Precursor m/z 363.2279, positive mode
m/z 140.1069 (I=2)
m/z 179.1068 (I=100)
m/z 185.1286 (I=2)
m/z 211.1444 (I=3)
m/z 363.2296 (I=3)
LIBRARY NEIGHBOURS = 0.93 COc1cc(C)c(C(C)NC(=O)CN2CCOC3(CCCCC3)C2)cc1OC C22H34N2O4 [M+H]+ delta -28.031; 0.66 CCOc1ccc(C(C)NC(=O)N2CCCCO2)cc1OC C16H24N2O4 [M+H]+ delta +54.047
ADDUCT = [M+H]+
NEUTRAL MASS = 362.2206
FORMULA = C20H30N2O4
FRAGMENTS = 179.1068 C11H15O2+
SMILES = c1c(C)c(C(C)NC(=O)CN2CCOC3(CCC3)C2)cc(OC)c1OC
INSTRUMENT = Orbitrap ID-X
COLLISION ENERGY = 20% (normalized)
